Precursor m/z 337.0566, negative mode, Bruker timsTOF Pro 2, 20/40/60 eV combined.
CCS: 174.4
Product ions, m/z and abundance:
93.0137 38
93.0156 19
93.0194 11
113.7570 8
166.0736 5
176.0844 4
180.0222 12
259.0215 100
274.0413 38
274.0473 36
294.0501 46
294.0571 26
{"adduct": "[M-H]-", "formula": "C16H13ClF2N2O2", "groups": "amide, benzene ring, aryl fluoride, aryl chloride", "smiles": "CC(NC(=O)c1ccc(F)cc1F)(C(N)=O)c1cccc(Cl)c1", "name": "2-(3-chlorophenyl)-2-[(2,4-difluorophenyl)formamido]propanamide"}
